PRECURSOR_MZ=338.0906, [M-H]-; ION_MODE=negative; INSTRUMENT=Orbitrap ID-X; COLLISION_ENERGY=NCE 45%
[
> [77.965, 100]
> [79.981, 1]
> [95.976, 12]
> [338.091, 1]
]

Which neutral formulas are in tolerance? C14H18N3O5P (-1.6 ppm), C12H21NO8S (-2.7 ppm), C8H14F5N5O4 (+3.8 ppm), C14H15F2N5OS (+3.9 ppm), C16H21NO3S2 (+4.7 ppm); 37 CHNOPSFCl formulas within 5 ppm. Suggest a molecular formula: C12H21NO8S. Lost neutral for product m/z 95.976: C12H18O5. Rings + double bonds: 3. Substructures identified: sulfonamide. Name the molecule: topiramate. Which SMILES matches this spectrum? CC1(C)OC2COC3(COS(N)(=O)=O)OC(C)(C)OC3C2O1.
